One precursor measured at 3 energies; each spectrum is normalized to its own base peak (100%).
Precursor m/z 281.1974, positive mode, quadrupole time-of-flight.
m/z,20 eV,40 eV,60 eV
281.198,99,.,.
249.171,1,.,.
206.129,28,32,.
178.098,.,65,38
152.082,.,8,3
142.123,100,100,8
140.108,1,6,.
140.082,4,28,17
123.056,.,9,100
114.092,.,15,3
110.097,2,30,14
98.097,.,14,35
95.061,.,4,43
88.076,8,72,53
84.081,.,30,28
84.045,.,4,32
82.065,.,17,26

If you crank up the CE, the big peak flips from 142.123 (C8H16NO+) to 123.056 (C6H7N2O+).
Precursor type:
[M+H]+
MS2 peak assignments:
206.129 C11H16N3O+; 178.098 C9H12N3O+; 142.123 C8H16NO+; 140.082 C6H10N3O+; 123.056 C6H7N2O+; 114.092 C6H12NO+; 110.097 C7H12N+; 98.097 C6H12N+
Proposed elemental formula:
C14H24N4O2
Predicted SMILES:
COCCN1CCC(Nc2nc(C)cc(OC)n2)CC1
Compound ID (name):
4-methoxy-N-[1-(2-methoxyethyl)piperidin-4-yl]-6-methylpyrimidin-2-amine
